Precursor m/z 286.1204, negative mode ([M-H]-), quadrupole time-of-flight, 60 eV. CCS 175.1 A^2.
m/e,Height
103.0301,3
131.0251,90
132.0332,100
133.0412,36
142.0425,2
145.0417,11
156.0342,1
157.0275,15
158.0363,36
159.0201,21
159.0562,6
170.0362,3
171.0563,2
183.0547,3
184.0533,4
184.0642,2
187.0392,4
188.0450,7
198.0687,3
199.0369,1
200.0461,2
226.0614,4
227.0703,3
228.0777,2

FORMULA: C15H17N3O3
SMILES: CCOc1nc2cc(C(=O)N3CCC34COC4)ccc2[nH]1
